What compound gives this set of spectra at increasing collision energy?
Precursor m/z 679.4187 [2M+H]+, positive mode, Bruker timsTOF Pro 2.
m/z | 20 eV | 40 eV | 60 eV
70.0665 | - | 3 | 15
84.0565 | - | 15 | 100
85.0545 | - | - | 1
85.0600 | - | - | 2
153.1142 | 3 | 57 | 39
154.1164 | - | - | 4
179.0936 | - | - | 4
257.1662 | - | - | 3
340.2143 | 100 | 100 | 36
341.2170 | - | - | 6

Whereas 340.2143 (C19H26N5O+) is the most intense fragment under gentle conditions, 84.0565 (C3H6N3+) prevails under harsh ones.
Formula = C19H25N5O
Smiles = Cn1cnnc1C1CCCN1C(=O)NCCC1Cc2ccccc2C1
